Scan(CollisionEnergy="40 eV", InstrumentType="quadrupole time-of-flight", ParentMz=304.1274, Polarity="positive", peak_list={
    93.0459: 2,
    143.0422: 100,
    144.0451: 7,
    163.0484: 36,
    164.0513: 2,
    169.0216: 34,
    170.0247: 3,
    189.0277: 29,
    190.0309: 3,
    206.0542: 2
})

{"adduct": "[M+H]+", "neutral_mass": "303.1195", "candidate_formulas": "C13H16F3N3O2 (+2.2 ppm), C7H19ClFN7O3 (-6.8 ppm), C9H23Cl2N5O2 (-9.1 ppm), C13H22ClN3OS (+9.6 ppm), C19H14FN3 (+9.7 ppm); 32 CHNOPSFCl formulas within 10 ppm", "formula": "C13H16F3N3O2", "fragments": "189.0277 C7H4F3N2O+; 163.0484 C6H6F3N2+", "name": "3-(4-methyloxan-4-yl)-1-[6-(trifluoromethyl)pyridin-3-yl]urea", "smiles": "CC1(NC(=O)Nc2ccc(C(F)(F)F)nc2)CCOCC1"}
